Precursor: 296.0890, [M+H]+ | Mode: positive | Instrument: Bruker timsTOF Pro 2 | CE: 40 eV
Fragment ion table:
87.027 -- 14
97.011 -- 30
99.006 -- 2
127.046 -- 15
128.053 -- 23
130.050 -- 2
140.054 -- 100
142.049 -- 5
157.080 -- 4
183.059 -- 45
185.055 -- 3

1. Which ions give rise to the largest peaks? 183.059 C8H11N2OS+; 140.054 C7H10NS+; 128.053 C6H10NS+; 127.046 C6H9NS+; 97.011 C5H5S+
2. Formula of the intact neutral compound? C13H17N3OS2
3. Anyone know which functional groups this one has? urea; thiophene; thiazole
4. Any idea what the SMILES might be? Cc1nc(CCNC(=O)NCc2cccs2)sc1C
